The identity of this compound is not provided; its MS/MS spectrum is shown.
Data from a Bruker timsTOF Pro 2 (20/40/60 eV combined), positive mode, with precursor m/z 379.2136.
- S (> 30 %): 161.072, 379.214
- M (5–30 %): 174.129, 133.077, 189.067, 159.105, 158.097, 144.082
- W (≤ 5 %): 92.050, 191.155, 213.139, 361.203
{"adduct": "[M+H]+", "formula": "C22H26N4O2", "smiles": "c1cc(C2CCCN2C(=O)Cn2c(=O)n(C)c3ccccc32)cc(N(C)C)c1"}
